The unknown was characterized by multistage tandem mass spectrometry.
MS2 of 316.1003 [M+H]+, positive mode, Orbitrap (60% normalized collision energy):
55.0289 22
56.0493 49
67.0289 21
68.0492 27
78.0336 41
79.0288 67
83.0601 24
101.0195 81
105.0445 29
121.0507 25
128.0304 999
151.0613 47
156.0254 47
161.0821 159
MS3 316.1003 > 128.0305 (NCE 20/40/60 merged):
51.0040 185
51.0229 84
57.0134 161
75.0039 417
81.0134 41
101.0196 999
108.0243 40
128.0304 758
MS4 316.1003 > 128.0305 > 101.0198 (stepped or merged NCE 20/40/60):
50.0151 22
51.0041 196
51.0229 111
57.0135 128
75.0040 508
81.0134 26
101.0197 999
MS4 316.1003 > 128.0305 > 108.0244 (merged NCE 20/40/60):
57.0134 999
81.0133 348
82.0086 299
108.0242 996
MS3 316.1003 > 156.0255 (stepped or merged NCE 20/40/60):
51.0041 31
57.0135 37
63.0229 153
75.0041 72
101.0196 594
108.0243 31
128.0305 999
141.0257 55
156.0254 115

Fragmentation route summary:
C15H12F2N5O+ -(C9H8N4O)-> C6H4F2N+ -(CHN)-> C5H3F2+
C15H12F2N5O+ -(C9H8N4O)-> C6H4F2N+ -(FH)-> C6H3FN+
C15H12F2N5O+ -(C8H8N4)-> C7H4F2NO+
1. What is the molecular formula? C15H11F2N5O
2. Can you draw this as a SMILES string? O=C(Nc1ccc(F)c(F)c1)c1ccc2nnc(C3CC3)n2n1
3. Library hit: 3-cyclopropyl-N-(3,4-difluorophenyl)-[1,2,4]triazolo[4,3-b]pyridazine-6-carboxamide
